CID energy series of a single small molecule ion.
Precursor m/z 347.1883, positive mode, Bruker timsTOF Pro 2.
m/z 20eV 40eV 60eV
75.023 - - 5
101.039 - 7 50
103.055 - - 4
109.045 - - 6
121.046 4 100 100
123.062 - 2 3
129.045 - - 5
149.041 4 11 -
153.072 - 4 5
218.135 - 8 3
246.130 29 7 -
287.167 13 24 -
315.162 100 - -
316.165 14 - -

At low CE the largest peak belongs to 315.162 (C17H20FN4O+); by high CE, 121.046 (C8H6F+) is largest.
{"adduct": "[M+H]+", "fragments": "315.162 C17H20FN4O+, 287.167 C16H20FN4+, 246.130 C15H17FNO+, 149.041 C9H6FO+, 121.046 C8H6F+", "formula": "C18H23FN4O2", "smiles": "COC(C)(C(=O)N1CCCC(Cn2cncn2)C1)c1ccccc1F", "name": "2-(2-fluorophenyl)-2-methoxy-1-{3-[(1H-1,2,4-triazol-1-yl)methyl]piperidin-1-yl}propan-1-one"}
